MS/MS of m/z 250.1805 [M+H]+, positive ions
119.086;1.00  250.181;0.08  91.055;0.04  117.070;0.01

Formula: C15H23NO2
Smiles: CCc1ccc(CNCC2(O)CCOC2C)cc1
Name: 3-({[(4-ethylphenyl)methyl]amino}methyl)-2-methyloxolan-3-ol
Instrument: Bruker timsTOF Pro 2
Collision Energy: 20 eV
Ccs: 163.4
